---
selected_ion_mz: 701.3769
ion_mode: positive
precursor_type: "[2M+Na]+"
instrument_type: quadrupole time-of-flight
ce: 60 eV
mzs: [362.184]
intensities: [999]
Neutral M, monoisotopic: 339.1947
What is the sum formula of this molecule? C20H25N3O2
